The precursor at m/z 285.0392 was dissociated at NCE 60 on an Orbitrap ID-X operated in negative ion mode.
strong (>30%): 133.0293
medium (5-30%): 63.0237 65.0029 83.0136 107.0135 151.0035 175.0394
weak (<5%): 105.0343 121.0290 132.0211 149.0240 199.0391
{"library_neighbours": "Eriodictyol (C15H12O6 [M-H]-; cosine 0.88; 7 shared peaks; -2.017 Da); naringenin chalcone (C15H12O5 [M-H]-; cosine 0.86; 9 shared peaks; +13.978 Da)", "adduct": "[M+HCOO]-", "formula": "C14H8O4", "rdbe": "11", "class": "Benzenoids > Anthracenes > Anthraquinones", "groups": "ketone; phenol; benzene ring", "smiles": "c12cccc(O)c1C(=O)c1c(O)cccc1C2=O", "name": "danthron"}
